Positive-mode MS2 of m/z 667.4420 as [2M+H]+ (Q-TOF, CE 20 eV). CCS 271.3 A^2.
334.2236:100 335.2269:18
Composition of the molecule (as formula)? C17H27N5O2. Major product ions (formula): 334.2236 C17H28N5O2+.
